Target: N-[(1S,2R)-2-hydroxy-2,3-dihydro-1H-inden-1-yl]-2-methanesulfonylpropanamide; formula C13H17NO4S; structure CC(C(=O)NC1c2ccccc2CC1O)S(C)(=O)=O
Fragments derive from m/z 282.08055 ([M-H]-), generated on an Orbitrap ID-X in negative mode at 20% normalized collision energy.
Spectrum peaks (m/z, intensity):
strong (>30%): 174.05533 [C10H8NO2-]
medium (5-30%): 78.98541 [CH3O2S-] 107.01675 [C3H7O2S-] 146.06058 [C9H8NO-] 282.08008 [C13H16NO4S-]
weak (<5%): 41.99812 [CNO-]
